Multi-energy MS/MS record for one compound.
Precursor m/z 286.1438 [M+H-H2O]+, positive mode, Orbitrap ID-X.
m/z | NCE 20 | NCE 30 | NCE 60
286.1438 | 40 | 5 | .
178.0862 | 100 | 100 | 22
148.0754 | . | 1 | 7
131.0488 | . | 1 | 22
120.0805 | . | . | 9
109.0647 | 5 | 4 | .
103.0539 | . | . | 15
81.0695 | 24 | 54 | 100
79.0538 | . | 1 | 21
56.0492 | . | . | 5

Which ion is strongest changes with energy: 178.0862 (C10H12NO2+) at the low end, 81.0695 (C6H9+) at the high end.
State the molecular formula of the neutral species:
C17H21NO4
Molecular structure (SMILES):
CC(O)(CNC(=O)C1CC=CCC1)c1ccc2c(c1)OCO2
